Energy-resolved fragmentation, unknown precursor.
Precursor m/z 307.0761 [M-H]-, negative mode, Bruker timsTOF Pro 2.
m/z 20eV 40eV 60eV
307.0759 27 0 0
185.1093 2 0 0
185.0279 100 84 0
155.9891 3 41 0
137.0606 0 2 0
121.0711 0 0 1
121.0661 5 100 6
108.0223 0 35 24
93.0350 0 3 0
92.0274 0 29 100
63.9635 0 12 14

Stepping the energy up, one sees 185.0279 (C8H9O3S-) lose its lead to 92.0274 (C6H4O-).
Fragmentation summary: 185.0279 C8H9O3S-; 121.0661 C8H9O-; 92.0274 C6H4O-; 63.9635 O2S-
Identify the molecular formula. C14H16N2O4S
Best-matching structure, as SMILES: CCOc1ccc(S(=O)(=O)Nc2nocc2C2CC2)cc1
